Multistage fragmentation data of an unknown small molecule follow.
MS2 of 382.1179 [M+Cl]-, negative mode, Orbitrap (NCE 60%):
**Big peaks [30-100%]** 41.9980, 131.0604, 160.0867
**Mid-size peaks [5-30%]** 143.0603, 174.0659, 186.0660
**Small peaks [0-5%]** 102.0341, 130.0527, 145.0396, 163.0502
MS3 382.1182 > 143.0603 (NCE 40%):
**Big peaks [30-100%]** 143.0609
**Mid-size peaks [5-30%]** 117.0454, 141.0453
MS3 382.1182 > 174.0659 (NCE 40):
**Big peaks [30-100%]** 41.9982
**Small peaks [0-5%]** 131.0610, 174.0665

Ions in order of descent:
C18H17ClN7O- -(C9H10ClN5O)-> C9H7N2-
Q: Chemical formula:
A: C18H17N7O
Q: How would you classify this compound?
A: Benzenoids > Benzene and substituted derivatives > Phenylacetamides
Q: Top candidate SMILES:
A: O=C(NCCc1nc2ccccc2[nH]1)C(c1ccccc1)n1cnnn1
